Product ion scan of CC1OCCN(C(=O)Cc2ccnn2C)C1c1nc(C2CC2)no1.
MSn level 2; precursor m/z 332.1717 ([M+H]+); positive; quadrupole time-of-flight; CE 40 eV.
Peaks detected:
72.0820[3],82.0664[7],95.0610[86],98.0611[2],99.0684[5],100.0762[100],109.0755[2],123.0561[92],126.0555[4],149.0718[3],222.1246[10]
